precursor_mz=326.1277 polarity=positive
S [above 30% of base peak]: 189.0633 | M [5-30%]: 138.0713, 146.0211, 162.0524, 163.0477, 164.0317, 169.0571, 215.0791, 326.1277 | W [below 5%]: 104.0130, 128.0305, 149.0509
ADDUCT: [M+H]+
NEUTRAL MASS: 325.1202
FORMULA: C16H15F4N3
SMILES: Fc1ccccc1N1CCN(c2cc(C(F)(F)F)ccn2)CC1
NAME: 1-(2-fluorophenyl)-4-[4-(trifluoromethyl)pyridin-2-yl]piperazine
INSTRUMENT: Orbitrap ID-X, MSn scans merged into one pseudo-MS2
COLLISION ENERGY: NCE 20/30/40/60 merged
